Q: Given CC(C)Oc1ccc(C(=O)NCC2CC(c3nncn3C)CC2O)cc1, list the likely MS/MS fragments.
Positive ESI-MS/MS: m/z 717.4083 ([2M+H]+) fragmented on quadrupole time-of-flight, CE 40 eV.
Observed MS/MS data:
0-5% | 179.130
5-30% | 341.198, 163.076
30-100% | 359.208
